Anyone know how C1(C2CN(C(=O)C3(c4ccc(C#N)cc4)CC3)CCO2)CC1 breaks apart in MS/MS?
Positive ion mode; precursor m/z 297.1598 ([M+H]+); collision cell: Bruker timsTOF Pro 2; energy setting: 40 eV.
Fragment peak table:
115.055:55[C9H7+] 116.052:19[C8H6N+] 140.050:22[C10H6N+] 142.066:100[C10H8N+]
Ion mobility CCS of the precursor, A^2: 174.0
